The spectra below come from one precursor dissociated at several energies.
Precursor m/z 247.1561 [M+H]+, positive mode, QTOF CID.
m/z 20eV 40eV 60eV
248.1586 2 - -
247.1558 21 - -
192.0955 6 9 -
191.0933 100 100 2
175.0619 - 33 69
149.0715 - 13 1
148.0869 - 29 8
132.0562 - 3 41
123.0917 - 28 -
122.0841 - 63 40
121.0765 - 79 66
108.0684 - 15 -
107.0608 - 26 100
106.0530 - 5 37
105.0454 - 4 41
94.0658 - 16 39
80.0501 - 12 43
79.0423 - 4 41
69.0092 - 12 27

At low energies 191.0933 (C9H11N4O+) dominates the spectrum; 107.0608 (C6H7N2+) does so at high energies.
{"fragments": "191.0933 C9H11N4O+, 175.0619 C8H7N4O+, 123.0917 C7H11N2+, 122.0841 C7H10N2+, 121.0765 C7H9N2+, 108.0684 C6H8N2+, 107.0608 C6H7N2+, 106.0530 C6H6N2+", "formula": "C13H18N4O", "smiles": "CN(C)c1cncc(-c2nc(C(C)(C)C)no2)c1"}
